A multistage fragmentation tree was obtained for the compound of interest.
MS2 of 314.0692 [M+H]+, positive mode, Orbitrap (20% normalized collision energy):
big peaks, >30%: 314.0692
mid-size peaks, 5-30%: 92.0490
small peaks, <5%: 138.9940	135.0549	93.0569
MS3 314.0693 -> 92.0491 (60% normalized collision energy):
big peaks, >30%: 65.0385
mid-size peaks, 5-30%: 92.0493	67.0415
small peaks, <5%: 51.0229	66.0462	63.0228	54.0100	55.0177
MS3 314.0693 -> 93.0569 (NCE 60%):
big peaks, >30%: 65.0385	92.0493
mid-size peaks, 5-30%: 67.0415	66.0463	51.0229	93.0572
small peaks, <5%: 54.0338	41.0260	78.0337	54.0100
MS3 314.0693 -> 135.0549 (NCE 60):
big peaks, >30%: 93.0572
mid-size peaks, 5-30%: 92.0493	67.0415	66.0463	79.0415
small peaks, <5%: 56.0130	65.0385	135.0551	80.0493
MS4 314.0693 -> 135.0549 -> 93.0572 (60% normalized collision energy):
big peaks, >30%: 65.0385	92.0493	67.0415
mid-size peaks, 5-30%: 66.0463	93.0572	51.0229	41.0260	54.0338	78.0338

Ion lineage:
C16H13ClN3O2+ -(C10H7ClN2O2)-> C6H6N+
C16H13ClN3O2+ -(C10H6ClN2O2)-> C6H7N+
C16H13ClN3O2+ -(C9H6ClNO)-> C7H7N2O+ -(CNO)-> C6H7N+
MolecularFormula: C16H12ClN3O2. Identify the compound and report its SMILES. O=C(NCc1cccnc1)c1cc(-c2ccccc2Cl)on1.
